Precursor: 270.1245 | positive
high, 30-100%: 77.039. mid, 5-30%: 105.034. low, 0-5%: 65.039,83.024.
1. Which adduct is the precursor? [M+H]+
2. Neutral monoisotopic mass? 269.1164
3. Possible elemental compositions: C15H15N3O2 (+3.0 ppm), C9H17F2N3O4 (-5.5 ppm), C10H16ClN7 (+6.1 ppm); 18 CHNOPSFCl formulas within 10 ppm
4. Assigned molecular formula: C15H15N3O2
5. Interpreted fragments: 105.034 C7H5O+, 77.039 C6H5+
6. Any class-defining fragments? 105.034 = benzoyl; 77.039 = phenyl
7. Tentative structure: Cc1noc(C23CC(CN2C(=O)c2ccccc2)C3)n1
8. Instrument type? Bruker timsTOF Pro 2
9. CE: 60 eV
10. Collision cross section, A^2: 158.0
